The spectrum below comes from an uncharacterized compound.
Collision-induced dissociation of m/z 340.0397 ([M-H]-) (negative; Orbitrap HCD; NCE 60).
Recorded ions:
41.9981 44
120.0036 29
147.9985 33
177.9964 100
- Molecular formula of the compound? C16H11N3O4S
- SMILES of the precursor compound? NC(=O)c1ccc(NC(=O)c2cc3cc([N+](=O)[O-])ccc3s2)cc1
